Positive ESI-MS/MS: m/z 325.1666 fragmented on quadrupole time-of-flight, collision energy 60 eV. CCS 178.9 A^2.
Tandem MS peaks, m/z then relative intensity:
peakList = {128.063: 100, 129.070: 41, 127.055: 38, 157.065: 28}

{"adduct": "[M+H]+", "formula": "C18H20N4O2", "fragments": "157.065 C11H9O+, 129.070 C10H9+, 128.063 C10H8+, 127.055 C10H7+", "smiles": "O=C(c1ccc2c(c1)CCC=C2)N1CCCCC1c1nc(=O)[nH][nH]1"}
